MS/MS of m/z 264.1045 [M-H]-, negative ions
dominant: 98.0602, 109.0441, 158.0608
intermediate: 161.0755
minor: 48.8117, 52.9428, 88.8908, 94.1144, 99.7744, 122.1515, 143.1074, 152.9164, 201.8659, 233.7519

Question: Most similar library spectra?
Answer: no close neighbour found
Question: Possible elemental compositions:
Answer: C7H16FN7OS (-1.2 ppm), C14H16FNO3 (+1.3 ppm), C7H13F2N7O2 (+7.2 ppm); 17 CHNOPSFCl formulas within 10 ppm
Question: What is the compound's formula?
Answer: C14H16FNO3
Question: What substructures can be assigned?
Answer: carboxylic acid, amide, benzene ring, aryl fluoride
Question: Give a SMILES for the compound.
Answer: CN(CCc1ccc(F)cc1)C(=O)C1CC1C(=O)O
Question: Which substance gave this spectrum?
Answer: 2-{[2-(4-fluorophenyl)ethyl](methyl)carbamoyl}cyclopropane-1-carboxylic acid
Question: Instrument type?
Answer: Bruker timsTOF Pro 2
Question: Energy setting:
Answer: 60 eV
Question: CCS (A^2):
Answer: 237.2
